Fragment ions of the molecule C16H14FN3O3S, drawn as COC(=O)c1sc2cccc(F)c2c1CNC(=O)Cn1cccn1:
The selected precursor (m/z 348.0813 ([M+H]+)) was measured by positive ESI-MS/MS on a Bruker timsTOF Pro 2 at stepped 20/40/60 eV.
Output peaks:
strong (>30%): 223.0239 [C11H8FO2S+] 193.0129 [C10H6FOS+]
medium (5-30%): 165.0178 [C9H6FS+] 348.0830 [C16H15FN3O3S+] 248.0188 [C12H7FNO2S+] 178.9972 [C9H4FOS+]
weak (<5%): 316.0562 [C15H11FN3O2S+] 145.0119 152.0098 220.0234 [C11H7FNOS+]
Collision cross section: 177.7
